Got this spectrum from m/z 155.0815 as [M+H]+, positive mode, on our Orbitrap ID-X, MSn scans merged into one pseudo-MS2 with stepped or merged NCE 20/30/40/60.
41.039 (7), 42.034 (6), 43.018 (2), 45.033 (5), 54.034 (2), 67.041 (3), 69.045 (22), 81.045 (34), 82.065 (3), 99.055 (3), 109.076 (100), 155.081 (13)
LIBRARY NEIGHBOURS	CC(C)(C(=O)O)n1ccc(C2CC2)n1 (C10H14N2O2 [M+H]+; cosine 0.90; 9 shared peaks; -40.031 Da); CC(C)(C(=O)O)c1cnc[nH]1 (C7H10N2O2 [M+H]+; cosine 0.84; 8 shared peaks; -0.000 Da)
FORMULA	C7H10N2O2
GROUPS	carboxylic acid, pyrazole
SMILES	CCC(C(=O)O)n1cccn1
NAME	2-(1H-pyrazol-1-yl)butanoic acid
